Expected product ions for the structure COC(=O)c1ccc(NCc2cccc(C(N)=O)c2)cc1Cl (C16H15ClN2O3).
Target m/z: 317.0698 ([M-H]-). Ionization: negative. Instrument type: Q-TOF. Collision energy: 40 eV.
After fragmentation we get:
(184.015 100)
(120.046 37)
(184.022 26)
(168.994 5)
CCS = 177.5
